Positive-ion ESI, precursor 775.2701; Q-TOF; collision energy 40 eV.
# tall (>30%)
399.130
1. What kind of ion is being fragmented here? [2M+Na]+
2. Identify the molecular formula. C20H19F3N2O2
3. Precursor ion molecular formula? C40H38F6N4NaO4+
